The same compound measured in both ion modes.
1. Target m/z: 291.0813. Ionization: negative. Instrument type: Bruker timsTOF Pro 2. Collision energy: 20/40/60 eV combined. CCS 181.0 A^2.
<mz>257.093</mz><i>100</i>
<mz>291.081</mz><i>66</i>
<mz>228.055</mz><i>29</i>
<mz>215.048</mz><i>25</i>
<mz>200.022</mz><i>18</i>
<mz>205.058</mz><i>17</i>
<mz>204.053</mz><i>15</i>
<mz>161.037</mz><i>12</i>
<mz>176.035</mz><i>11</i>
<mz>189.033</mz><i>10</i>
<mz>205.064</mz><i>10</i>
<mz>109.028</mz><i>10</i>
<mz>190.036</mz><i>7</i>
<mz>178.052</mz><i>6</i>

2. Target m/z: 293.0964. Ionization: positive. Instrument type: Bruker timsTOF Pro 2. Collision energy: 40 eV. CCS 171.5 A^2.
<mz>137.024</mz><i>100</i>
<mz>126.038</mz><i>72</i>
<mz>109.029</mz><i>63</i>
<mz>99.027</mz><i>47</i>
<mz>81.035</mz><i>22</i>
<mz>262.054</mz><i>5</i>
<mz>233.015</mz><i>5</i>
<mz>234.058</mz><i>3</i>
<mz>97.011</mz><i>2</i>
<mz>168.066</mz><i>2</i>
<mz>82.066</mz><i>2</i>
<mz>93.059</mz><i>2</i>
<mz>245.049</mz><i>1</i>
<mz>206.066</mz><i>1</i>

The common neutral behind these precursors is 292.0886 from 291.0813 as [M-H]-; 292.0891 from 293.0964 as [M+H]+.
1. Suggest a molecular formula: C14H16N2O3S
2. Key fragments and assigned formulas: from the [M+H]+ precursor, 262.054 C13H12NO3S+, 137.024 C7H5O3+, 126.038 C6H8NS+, 109.029 C6H5O2+, 81.035 C5H5O+
3. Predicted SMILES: CCc1cnc(CN(C)C(=O)c2cc(O)cc(O)c2)s1
